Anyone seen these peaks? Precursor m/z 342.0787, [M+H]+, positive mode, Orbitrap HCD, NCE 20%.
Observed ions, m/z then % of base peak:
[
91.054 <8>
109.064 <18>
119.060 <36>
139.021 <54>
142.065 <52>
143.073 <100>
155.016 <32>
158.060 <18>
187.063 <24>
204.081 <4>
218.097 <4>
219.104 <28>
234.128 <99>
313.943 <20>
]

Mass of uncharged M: 341.0722
Which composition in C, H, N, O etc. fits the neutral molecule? C18H15NO4S
MS2 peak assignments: 187.063 C11H9NO2+, 155.016 C7H7O2S+, 143.073 C10H9N+, 142.065 C10H8N+, 139.021 C7H7OS+
Notes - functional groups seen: sulfonamide, carbamate, benzene ring, alkyne
Can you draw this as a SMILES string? C#CC1(C)OC(=O)N(S(=O)(=O)c2ccc(C)cc2)c2ccccc21
